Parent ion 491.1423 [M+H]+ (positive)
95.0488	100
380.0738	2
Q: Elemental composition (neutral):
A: C22H26N4O5S2
Q: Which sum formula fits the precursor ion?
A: C22H27N4O5S2+
Q: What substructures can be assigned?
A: amide, sulfonamide, piperidine, furan, thiophene
Q: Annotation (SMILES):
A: Cc1ccc(CNC(=O)C2CCN(S(=O)(=O)c3cc(-c4noc(C5CC5)n4)sc3C)CC2)o1
Q: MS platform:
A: Orbitrap ID-X
Q: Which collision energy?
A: NCE 15
